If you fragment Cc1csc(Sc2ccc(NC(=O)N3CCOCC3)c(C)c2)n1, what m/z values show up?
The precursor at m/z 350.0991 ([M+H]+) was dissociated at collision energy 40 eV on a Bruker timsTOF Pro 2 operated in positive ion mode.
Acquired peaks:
s [over 30%]: 86.006 [C3H4NS+], 129.979 [C4H4NS2+], 263.031 [C12H11N2OS2+]
m [5 to 30%]: 88.076 [C4H10NO+], 114.055 [C5H8NO2+], 265.028
w [up to 5%]: 70.029 [C3H4NO+], 133.053 [C8H7NO+], 164.017 [C8H6NOS+], 205.098 [C11H13N2O2+]
